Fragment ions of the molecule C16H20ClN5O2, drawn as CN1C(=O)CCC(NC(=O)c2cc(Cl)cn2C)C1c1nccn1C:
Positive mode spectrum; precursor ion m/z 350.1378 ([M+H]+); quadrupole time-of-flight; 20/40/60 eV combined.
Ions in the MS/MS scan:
#m/z (Th) | Height | assignment
78.0337 | 9 | C5H4N+
83.0604 | 20 | C4H7N2+
86.9996 | 8 | 
109.0764 | 8 | C6H9N2+
114.0111 | 13 | C5H5ClN+
142.0059 | 100 | C6H5ClNO+
164.1187 | 3 | C9H14N3+
176.0824 | 6 | C9H10N3O+
191.1294 | 10 | C10H15N4+
192.1135 | 32 | C10H14N3O+
204.0772 | 11 | C10H10N3O2+
235.1194 | 4 | C11H15N4O2+
236.0588 | 13 | C11H11ClN3O+
268.0853 | 4 | C12H15ClN3O2+
319.0956 | 7 | C15H16ClN4O2+
332.1279 | 5 | C16H19ClN5O+
350.1383 | 57 | C16H21ClN5O2+
Collision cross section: 185.4
